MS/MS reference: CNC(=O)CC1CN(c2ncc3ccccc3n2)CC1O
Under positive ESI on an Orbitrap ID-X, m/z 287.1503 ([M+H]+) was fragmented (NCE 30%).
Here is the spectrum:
[287.151,487;256.108,150;238.098,222;212.082,518;210.103,120;196.087,999;147.055,49;146.071,107;141.102,221;124.075,292;98.060,88;82.065,122]
